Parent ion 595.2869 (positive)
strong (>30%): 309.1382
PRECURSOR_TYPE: [2M+Na]+. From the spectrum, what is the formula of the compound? C17H19FN2O. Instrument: Bruker timsTOF Pro 2. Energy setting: 20/40/60 eV combined. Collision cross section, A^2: 240.6.
